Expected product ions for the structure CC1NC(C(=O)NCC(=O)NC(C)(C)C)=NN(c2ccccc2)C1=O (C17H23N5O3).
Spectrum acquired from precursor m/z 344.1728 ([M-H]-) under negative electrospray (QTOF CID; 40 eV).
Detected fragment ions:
67.0305 8 C3H3N2-
92.0513 100 C6H6N-
95.0254 11 C4H3N2O-
117.0466 9 C7H5N2-
146.0607 5 C9H8NO-
173.0594 3
188.0836 22 C10H10N3O-
Ion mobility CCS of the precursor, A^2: 189.1
